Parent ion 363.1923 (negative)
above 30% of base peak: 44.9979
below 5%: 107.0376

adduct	[M+HCOO]-
neutral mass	318.1943
formula	C18H26N2O3
fragments	107.0376 C6H5NO-
smiles	O=C(Nc1ccc(OCC2CCCO2)cc1)NC1CCCCC1
instrument	Orbitrap ID-X
collision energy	NCE 60
